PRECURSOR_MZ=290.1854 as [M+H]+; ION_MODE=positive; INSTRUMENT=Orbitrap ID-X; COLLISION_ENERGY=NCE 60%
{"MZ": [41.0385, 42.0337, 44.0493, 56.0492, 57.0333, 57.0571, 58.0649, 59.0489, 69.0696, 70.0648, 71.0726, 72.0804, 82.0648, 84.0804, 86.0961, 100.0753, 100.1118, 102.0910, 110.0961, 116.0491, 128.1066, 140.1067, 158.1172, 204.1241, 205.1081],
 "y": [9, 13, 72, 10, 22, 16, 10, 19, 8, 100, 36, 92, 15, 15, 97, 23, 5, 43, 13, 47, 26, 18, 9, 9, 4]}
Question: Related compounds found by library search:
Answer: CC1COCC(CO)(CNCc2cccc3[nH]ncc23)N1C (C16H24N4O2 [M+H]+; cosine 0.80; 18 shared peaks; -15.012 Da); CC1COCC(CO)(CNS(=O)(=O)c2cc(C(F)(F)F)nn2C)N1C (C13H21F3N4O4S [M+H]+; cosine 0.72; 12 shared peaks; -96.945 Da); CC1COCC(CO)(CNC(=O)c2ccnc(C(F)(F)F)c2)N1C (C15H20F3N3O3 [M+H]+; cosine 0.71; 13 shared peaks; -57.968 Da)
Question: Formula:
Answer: C16H23N3O2
Question: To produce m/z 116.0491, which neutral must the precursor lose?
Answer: C8H18N2O2
Question: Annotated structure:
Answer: CC1COCC(CO)(CNCc2ccc(C#N)cc2)N1C
